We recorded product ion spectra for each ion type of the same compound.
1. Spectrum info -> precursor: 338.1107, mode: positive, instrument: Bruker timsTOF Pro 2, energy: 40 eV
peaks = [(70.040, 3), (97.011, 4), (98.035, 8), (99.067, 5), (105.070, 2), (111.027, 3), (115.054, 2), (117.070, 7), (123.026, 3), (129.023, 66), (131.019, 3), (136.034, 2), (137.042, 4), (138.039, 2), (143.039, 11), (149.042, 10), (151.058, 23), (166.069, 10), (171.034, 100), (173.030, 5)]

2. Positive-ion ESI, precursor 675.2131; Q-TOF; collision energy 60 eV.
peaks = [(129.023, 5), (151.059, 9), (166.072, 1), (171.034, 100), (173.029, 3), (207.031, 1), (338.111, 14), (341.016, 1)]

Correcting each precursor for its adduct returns 337.1034 from 338.1107 as [M+H]+, 337.1029 from 675.2131 as [2M+H]+.
- Chemical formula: C14H19N5OS2
- Assign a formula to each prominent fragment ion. from the [M+H]+ precursor, 171.034 C5H7N4OS+, 166.069 C9H12NS+, 151.058 C9H11S+, 143.039 C4H7N4S+, 129.023 C3H5N4S+
- Molecular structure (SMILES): CCC1c2ccsc2CCN1C(=O)CSc1nnc(N)n1C
